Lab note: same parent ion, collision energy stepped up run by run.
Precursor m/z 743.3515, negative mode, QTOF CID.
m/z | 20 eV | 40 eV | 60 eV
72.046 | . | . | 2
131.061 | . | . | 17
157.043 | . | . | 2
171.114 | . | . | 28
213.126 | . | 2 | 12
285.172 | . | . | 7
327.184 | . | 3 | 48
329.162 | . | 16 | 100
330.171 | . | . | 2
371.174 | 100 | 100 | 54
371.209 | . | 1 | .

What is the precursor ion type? [2M-H]-. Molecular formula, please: C19H24N4O4. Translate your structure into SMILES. CC(=O)N(CC(=O)O)C1CCCN(C(=O)Cc2cn3ccccc3n2)CC1.
